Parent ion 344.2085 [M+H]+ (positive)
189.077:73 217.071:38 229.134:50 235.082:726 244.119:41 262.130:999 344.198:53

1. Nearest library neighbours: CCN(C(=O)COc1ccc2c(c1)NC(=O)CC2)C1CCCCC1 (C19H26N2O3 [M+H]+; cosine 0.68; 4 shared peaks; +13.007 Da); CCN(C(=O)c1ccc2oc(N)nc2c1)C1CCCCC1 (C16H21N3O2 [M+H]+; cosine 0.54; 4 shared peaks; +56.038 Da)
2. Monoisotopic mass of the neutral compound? 343.2008
3. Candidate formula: C18H25N5O2
4. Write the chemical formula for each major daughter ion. 262.130 C12H16N5O2+, 244.119 C12H14N5O+, 217.071 C10H9N4O2+, 189.077 C9H9N4O+
5. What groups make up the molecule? amide, pyrazole, pyrimidine
6. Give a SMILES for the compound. CCN(C(=O)c1cc(=O)n(-c2nc(C)cc(C)n2)[nH]1)C1CCCCC1
7. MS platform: Orbitrap ID-X
8. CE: NCE 30
